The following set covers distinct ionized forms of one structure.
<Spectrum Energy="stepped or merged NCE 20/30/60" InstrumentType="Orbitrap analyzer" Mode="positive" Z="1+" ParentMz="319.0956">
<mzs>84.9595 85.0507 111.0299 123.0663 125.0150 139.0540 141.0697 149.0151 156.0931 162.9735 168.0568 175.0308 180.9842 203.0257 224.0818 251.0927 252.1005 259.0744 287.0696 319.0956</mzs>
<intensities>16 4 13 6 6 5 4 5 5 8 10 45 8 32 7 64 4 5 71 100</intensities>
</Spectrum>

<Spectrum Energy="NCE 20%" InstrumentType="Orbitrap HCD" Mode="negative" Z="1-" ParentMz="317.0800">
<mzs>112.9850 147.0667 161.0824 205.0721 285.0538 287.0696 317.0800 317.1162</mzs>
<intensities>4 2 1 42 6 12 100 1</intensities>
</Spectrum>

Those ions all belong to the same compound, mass 318.0883 from 319.0956 as [M+H]+; 318.0873 from 317.0800 as [M-H]-.
FORMULA: C15H15ClN4O2
FRAGMENTS: from the [M-H]- precursor, 287.0696 C14H12ClN4O-, 285.0538 C14H10ClN4O-, 205.0721 C9H9N4O2-
SMILES: C(C)C1=C(C(=O)OC)C(c2ccccc2Cl)N2NC=NC2=N1
